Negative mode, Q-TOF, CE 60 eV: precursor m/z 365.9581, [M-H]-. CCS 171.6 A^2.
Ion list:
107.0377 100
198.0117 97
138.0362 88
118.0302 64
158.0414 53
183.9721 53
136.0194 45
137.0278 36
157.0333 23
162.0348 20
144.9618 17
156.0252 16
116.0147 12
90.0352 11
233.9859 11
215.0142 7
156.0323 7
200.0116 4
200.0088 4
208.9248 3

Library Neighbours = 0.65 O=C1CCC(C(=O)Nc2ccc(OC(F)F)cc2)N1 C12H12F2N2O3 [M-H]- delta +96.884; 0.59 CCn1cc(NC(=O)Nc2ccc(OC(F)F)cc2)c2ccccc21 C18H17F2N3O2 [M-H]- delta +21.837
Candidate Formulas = C14H7ClFN3O2S2 (+0.4 ppm), C13H9Cl2F2NO3S (+1.5 ppm), C12H3F6N3S2 (-5.1 ppm), C11H6Cl2F3N5S (-5.3 ppm), C10H2F5N5OS2 (+8.9 ppm); 110 CHNOPSFCl formulas within 10 ppm
Formula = C13H9Cl2F2NO3S
Fragments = 144.9618 C6H3Cl2-, 138.0362 C7H5FNO-, 137.0278 C7H4FNO-, 118.0302 C7H4NO-, 107.0377 C6H5NO-
Rdbe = 8
Smiles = O=S(=O)(Nc1ccc(OC(F)F)cc1)c1cc(Cl)ccc1Cl
Name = 2,5-dichloro-N-[4-(difluoromethoxy)phenyl]benzene-1-sulfonamide
